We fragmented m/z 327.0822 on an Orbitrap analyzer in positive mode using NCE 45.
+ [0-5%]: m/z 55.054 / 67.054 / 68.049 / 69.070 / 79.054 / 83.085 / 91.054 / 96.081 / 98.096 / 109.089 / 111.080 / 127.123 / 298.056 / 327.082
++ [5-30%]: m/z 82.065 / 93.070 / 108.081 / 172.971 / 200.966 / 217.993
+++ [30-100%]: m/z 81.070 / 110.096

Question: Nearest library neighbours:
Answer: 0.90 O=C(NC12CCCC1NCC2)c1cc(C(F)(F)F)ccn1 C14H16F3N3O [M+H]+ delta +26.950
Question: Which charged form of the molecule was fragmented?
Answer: [M+H]+
Question: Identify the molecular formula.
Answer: C13H19BrN4O
Question: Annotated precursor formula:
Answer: C13H20BrN4O+
Question: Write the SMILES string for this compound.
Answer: Cn1ncc(Br)c1CC(=O)NC12CCCC1NCC2
